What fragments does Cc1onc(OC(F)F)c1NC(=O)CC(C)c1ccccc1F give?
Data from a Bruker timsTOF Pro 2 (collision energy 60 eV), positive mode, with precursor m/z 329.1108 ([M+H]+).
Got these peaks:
**big peaks** 77.0388 103.0547 123.0610
**mid-size peaks** 109.0455
**small peaks** 97.0450 102.0470 121.0453
Collision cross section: 167.1
